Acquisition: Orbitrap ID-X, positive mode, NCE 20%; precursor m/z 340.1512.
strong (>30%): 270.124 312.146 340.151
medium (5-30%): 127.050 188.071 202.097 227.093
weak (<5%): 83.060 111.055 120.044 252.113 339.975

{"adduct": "[M+H]+", "formula": "C16H17N7O2", "fragments": "270.124 C15H16N3O2+, 202.097 C11H12N3O+, 188.071 C11H10NO2+", "groups": "amide, ketone, benzene ring, imidazole", "smiles": "n1ccn(C)c1C(=O)c1cccc(NC(=O)CCCn2cnnn2)c1"}
